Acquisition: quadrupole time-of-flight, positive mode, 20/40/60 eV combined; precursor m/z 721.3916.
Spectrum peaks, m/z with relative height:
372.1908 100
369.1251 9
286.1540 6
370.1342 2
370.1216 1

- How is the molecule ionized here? [2M+Na]+
- Elemental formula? C18H27N3O4
- Translate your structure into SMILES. C1CN(C(=O)OC(C)C)CCC1NC(=O)NC1CCCc2occc21
